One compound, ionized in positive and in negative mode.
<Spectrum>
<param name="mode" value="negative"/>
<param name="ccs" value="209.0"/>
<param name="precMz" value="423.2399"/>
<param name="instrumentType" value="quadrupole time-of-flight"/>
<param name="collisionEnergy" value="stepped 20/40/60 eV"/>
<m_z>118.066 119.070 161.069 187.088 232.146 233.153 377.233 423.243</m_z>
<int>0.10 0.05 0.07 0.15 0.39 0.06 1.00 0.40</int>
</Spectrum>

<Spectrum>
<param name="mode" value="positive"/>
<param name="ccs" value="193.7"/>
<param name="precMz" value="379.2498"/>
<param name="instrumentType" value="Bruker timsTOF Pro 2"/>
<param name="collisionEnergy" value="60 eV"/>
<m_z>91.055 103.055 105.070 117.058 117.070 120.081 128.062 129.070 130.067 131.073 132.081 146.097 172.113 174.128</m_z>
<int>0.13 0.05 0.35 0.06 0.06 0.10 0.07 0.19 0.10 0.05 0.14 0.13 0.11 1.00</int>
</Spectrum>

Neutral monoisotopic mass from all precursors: 378.2417 from 423.2399 as [M+HCOO]-, 378.2425 from 379.2498 as [M+H]+.
Formula	C23H30N4O
Fragments	from the [M+HCOO]- precursor, 377.233 C23H29N4O-; 232.146 C13H18N3O-; 187.088 C11H11N2O-; 118.066 C8H8N-
Smiles	O=C(NCC1NCCc2ccccc21)NC(CN1CCCC1)c1ccccc1
